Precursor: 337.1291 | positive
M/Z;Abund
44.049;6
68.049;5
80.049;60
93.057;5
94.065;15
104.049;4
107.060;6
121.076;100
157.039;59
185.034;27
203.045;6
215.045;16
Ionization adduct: [M+H]+
Neutral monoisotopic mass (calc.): 336.1222
Possible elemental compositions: C12H23F3O5S (0.0 ppm), C18H16N4O3 (-1.2 ppm), C13H19F3N4OS (-4.0 ppm), C15H17FN4O4 (-4.6 ppm); 35 CHNOPSFCl formulas within 5 ppm
Proposed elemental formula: C18H16N4O3
Note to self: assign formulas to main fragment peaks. 215.045 C11H7N2O3+, 203.045 C10H7N2O3+, 185.034 C10H5N2O2+, 157.039 C9H5N2O+, 121.076 C7H9N2+, 107.060 C6H7N2+, 94.065 C6H8N+, 80.049 C5H6N+
What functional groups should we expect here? amide, benzene ring, pyridine, pyrazole
Compound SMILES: CN(Cc1ccncc1)C(=O)c1cn[nH]c1-c1ccc2c(c1)OCO2
MS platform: Orbitrap ID-X
Energy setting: NCE 60
